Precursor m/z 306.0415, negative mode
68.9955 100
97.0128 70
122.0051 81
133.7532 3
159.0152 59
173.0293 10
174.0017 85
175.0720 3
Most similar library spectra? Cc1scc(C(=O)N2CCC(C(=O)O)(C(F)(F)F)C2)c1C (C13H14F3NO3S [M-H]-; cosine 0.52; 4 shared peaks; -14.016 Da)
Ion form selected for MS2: [M-H]-
Give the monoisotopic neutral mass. 307.0490
From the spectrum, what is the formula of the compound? C12H12F3NO3S
Proposed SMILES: Cc1cscc1C(=O)N1CCC(C(=O)O)(C(F)(F)F)C1
MS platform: Bruker timsTOF Pro 2
Energy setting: 60 eV
CCS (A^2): 242.9
